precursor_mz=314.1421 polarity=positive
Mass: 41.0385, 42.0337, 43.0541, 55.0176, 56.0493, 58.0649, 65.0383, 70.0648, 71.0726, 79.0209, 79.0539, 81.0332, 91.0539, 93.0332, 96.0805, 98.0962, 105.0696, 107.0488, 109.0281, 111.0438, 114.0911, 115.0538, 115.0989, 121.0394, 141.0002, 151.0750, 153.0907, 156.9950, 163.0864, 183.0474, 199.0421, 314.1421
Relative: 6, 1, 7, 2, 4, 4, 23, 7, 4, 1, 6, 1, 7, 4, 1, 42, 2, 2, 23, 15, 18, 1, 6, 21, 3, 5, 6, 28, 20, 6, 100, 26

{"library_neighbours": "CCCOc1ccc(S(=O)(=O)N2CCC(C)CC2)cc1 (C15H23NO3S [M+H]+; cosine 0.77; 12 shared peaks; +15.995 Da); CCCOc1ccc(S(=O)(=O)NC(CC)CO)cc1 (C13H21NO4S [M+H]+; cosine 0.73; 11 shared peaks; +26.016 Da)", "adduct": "[M+H]+", "neutral_mass": "313.1348", "formula": "C15H23NO4S", "smiles": "CCCOc1ccc(S(=O)(=O)N2CC(C)OC(C)C2)cc1", "instrument": "Orbitrap ID-X", "collision_energy": "NCE 20/30/60 merged"}
